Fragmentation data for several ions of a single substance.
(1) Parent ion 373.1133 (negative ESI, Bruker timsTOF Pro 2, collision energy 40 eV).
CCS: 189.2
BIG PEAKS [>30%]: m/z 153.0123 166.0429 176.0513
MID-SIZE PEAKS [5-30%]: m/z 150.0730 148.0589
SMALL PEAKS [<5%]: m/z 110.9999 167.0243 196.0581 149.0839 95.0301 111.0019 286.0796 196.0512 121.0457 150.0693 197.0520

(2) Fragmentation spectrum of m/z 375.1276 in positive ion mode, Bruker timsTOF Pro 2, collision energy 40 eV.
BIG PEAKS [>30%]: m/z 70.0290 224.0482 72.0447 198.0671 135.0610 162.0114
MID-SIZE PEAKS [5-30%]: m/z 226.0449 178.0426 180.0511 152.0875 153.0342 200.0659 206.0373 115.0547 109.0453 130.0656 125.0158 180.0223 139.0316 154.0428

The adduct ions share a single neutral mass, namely 374.1206 from 373.1133 as [M-H]-, 374.1203 from 375.1276 as [M+H]+.
formula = C20H20ClFN2O2
fragments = from the [M-H]- precursor, 176.0513 C10H7FNO-, 166.0429 C9H9ClN-, 150.0730 C9H9FN-
smiles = C1(NC(=O)N2CCOC(c3ccc(Cl)cc3)C2)CC1c1cccc(F)c1
